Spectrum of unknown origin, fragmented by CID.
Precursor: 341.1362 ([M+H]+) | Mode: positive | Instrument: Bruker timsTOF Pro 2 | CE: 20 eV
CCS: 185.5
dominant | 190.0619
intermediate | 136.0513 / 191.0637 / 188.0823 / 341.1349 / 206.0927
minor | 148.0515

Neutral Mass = 340.1284
Precursor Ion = C16H17N6O3+
Fragments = 190.0619 C9H8N3O2+; 188.0823 C10H10N3O+; 136.0513 C6H6N3O+
Formula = C16H16N6O3
Rdbe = 12
Groups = amide, urea, benzene ring, pyridine
Smiles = c1cc(NC(=O)CCn2nc3ccccn3c2=O)ccc1NC(N)=O
